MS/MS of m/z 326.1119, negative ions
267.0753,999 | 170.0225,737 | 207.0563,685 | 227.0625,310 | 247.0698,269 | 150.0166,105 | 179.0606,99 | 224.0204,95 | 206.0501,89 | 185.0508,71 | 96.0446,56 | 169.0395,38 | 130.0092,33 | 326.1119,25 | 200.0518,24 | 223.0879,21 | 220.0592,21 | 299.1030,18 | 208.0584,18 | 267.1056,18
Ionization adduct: [M-H]-. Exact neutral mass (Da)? 327.1195. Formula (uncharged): C15H16F3N3O2. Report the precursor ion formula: C15H15F3N3O2-. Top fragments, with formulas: 267.0753 C13H10F3N2O-; 227.0625 C13H8FN2O-; 179.0606 C12H7N2-; 170.0225 C8H3F3N-; 150.0166 C8H2F2N-. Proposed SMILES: N#Cc1cc(N2CCCC(O)(CC(N)=O)C2)ccc1C(F)(F)F. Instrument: Bruker timsTOF Pro 2. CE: stepped 20/40/60 eV. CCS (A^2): 169.4.
